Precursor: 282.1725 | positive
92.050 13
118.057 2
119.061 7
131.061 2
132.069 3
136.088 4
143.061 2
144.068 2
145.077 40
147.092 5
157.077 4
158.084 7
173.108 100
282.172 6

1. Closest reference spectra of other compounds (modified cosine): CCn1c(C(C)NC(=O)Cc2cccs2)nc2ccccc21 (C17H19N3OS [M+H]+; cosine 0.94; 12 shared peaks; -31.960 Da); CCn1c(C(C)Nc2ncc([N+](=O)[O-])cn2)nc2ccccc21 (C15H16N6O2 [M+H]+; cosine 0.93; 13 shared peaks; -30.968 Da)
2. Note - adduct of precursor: [M+H]+
3. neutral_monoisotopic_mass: 281.1640
4. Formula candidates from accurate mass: C15H24ClN3 (-2.3 ppm), C10H21F2N5O2 (-3.9 ppm), C16H19N5 (+4.2 ppm), C11H25FN3O2P (-5.8 ppm); 14 CHNOPSFCl formulas within 10 ppm
5. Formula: C16H19N5
6. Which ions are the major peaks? 173.108 C11H13N2+; 158.084 C10H10N2+; 157.077 C10H9N2+; 147.092 C9H11N2+; 145.077 C9H9N2+; 136.088 C7H10N3+; 132.069 C8H8N2+; 119.061 C7H7N2+
7. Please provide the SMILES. CCn1c(C(C)Nc2ncc(C)cn2)nc2ccccc21
8. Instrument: Bruker timsTOF Pro 2
9. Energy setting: 20/40/60 eV combined
